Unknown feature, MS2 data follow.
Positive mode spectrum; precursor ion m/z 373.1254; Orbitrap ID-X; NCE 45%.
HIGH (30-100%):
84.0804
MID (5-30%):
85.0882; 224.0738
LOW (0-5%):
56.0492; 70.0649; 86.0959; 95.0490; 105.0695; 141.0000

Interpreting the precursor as [M+H]+ gives M = 373.1254 - 1.0073, i.e. 372.1181 Da.
Formula: C16H24N2O4S2, +1.0 ppm, RDBE 6 (one of 60 candidates at 5 ppm).
Top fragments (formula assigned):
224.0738 C11H14NO2S+, loss of C5H11NO2S
86.0959 C5H12N+, loss of C11H13NO4S2
85.0882 C5H11N+, loss of C11H14NO4S2
84.0804 C5H10N+, loss of C11H15NO4S2; tetrahydropyridinium (piperidine type)
Answer: 1-{[3-(1-piperidinylsulfonyl)phenyl]sulfonyl}piperidine; C16H24N2O4S2; O=S(=O)(c1cccc(S(=O)(=O)N2CCCCC2)c1)N1CCCCC1
